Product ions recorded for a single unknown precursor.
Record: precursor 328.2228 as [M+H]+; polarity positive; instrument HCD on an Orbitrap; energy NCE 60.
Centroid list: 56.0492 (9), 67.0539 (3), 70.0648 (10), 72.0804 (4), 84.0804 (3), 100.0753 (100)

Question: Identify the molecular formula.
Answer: C16H29N3O4
Question: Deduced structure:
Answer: CC(C)CC(C(=O)O)N1CCN(C(=O)CN2CCOCC2)CC1
